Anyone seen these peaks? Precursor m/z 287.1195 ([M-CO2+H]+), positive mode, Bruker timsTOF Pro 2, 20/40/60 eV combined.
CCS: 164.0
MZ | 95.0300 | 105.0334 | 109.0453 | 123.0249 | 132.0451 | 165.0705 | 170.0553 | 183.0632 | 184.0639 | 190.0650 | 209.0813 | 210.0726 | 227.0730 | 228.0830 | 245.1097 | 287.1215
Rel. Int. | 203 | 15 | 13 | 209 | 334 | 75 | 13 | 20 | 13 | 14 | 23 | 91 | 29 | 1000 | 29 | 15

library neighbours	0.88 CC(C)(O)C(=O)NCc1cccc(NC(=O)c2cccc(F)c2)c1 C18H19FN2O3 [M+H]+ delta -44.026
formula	C17H15FN2O4
groups	carboxylic acid; amide; benzene ring; aryl fluoride
smiles	O=C(O)CC(=O)NCc1cccc(NC(=O)c2cccc(F)c2)c1
